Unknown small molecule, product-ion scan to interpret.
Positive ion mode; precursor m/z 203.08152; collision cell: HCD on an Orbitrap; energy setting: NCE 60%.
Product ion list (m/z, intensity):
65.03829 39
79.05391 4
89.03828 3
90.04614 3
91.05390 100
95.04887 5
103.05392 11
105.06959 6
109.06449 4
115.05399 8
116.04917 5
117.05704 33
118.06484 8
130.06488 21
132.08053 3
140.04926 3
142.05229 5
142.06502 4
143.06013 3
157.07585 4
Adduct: [M+H]+
Formula: C11H10N2O2
Smiles: Cc1ccccc1-n1cc(C(=O)O)cn1
Name: 1-(O-tolyl)-1H-pyrazole-4-carboxylic acid
